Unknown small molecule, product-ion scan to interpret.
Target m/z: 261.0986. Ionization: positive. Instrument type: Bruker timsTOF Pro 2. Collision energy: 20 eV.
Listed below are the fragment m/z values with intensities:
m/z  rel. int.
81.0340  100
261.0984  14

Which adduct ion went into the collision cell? [M+H]+. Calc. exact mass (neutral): 260.0909. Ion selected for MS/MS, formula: C12H13N4O3+. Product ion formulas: 81.0340 C5H5O+. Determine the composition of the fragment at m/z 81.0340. C5H5O+. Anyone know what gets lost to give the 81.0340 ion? C7H8N4O2. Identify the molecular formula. C12H12N4O3. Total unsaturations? 9. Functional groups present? nitrile; furan; pyrimidine. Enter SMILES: C(Nc1c(C#N)c(=O)n(C)c(=O)n1C)c1ccoc1.
